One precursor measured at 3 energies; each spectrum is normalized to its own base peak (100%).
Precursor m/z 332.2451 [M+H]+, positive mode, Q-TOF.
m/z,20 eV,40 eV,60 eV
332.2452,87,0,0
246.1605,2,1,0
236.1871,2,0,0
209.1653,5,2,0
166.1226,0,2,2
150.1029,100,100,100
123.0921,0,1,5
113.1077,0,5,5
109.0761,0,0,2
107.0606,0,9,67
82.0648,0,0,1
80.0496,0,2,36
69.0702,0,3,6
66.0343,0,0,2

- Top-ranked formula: C18H29N5O
- SMILES: Cc1cnc(C)c(NCCN2CCN(C(=O)C3CCCC3)CC2)n1
